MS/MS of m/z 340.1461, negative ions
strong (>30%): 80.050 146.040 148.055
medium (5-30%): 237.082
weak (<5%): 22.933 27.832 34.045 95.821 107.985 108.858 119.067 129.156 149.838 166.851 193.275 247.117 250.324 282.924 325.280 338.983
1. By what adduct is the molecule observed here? [M-H]-
2. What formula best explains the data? C19H20FN3O2
3. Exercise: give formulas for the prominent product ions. 148.055 C9H7FN-, 146.040 C9H5FN-, 80.050 C5H6N-
4. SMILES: Cn1cccc1C1COCCN1C(=O)Cc1c[nH]c2cc(F)ccc12
5. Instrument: Bruker timsTOF Pro 2
6. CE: 60 eV
7. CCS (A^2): 189.6
